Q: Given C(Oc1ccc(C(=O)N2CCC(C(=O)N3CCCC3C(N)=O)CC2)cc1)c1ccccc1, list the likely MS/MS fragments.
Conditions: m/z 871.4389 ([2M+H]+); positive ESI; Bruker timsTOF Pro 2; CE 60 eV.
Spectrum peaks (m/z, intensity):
strong (>30%): 211.076
medium (5-30%): 91.055 322.144 436.223
weak (<5%): 419.196
